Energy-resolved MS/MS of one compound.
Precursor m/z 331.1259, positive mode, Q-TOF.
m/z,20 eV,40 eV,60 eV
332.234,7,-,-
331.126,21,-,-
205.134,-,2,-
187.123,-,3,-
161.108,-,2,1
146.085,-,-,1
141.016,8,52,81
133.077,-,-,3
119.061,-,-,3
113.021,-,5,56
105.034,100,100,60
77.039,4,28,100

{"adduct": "[M+H]+", "fragments": "141.016 C7H3F2O+; 113.021 C6H3F2+", "formula": "C18H16F2N2O2", "smiles": "O=C(c1ccccc1)N1CCN(C(=O)c2ccc(F)cc2F)CC1"}
